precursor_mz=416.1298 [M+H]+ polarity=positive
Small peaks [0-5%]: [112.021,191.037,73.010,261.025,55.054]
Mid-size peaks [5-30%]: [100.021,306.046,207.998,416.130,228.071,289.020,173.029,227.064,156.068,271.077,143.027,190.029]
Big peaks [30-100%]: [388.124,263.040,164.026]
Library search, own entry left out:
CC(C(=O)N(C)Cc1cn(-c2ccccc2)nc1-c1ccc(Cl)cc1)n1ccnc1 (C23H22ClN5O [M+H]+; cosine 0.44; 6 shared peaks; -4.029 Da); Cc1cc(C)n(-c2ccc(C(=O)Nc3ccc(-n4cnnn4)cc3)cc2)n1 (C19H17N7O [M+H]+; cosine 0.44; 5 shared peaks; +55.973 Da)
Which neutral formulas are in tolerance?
C13H25ClF3NO8 (+1.1 ppm), C11H22ClN7O8 (+1.7 ppm), C20H22ClN5OS (-2.0 ppm); 89 CHNOPSFCl formulas within 5 ppm
Determine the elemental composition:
C20H22ClN5OS
Which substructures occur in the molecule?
amide, benzene ring, thiazole, aryl chloride
Structure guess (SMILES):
Cc1nc(-c2nnn(-c3ccc(Cl)cc3)c2C)sc1C(=O)NC1CCCCC1
Instrument:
Orbitrap ID-X, MSn scans merged into one pseudo-MS2
Energy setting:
stepped or merged NCE 20/30/40/60
